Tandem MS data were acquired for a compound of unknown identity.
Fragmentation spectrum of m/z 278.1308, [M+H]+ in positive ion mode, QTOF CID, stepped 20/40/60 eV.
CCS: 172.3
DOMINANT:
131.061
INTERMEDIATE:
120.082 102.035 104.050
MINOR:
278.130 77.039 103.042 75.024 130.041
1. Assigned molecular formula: C14H16FN3O2
2. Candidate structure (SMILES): N#Cc1ccc(NCC(=O)N2CC(OCCF)C2)cc1
